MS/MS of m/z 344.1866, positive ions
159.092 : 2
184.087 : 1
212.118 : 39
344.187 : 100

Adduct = [M+H]+
Candidate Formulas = C13H31ClN3O3P (+0.5 ppm), C21H21N5 (-1.1 ppm), C10H26FN7O3S (-2.5 ppm), C14H27F2NO6 (-3.8 ppm); 19 CHNOPSFCl formulas within 5 ppm
Formula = C21H21N5
Smiles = C(#N)c1cc2c(nc1N1CC(n3c(C)nc4ccccc43)C1)CCCC2
Instrument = Orbitrap ID-X
Collision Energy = 20% (normalized)
